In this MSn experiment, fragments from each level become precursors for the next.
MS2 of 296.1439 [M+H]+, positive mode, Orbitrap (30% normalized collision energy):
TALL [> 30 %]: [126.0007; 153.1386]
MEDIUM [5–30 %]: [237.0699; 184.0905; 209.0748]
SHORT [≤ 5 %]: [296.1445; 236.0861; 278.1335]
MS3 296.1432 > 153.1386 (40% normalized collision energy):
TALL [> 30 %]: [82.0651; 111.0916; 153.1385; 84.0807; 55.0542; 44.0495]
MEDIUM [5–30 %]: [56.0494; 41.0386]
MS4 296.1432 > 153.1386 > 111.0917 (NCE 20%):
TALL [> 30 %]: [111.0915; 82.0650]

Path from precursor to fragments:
C14H22N3O2S+ -(C5H5NO2S)-> C9H17N2+ -(C3H6)-> C6H11N2+
Question: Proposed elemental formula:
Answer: C14H21N3O2S
Question: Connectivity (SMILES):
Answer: CCCNC(=O)C1CCCN(C(=O)c2csnc2C)C1
